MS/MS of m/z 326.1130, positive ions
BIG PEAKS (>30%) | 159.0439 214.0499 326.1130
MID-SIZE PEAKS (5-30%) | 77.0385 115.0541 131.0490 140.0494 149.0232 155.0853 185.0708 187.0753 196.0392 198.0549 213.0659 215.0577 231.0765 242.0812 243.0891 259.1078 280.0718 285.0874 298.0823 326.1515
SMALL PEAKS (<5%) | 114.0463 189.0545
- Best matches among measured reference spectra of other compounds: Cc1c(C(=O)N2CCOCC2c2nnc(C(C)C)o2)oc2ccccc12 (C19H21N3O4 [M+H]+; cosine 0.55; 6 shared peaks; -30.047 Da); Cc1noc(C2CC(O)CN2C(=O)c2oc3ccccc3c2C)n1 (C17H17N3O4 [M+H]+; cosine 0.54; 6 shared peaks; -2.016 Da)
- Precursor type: [M+H]+
- Give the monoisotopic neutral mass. 325.1063
- Empirical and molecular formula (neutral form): C17H15N3O4
- Annotate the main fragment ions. 242.0812 C14H12NO3+, 214.0499 C12H8NO3+, 187.0753 C12H11O2+, 159.0439 C10H7O2+, 131.0490 C9H7O+
- Identify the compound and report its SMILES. CCOC(=O)c1ccc(-c2ccc(C=NNC(=O)CC#N)o2)cc1
- Which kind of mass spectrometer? Orbitrap ID-X, MSn scans merged into one pseudo-MS2
- CE: stepped or merged NCE 20/30/40/60
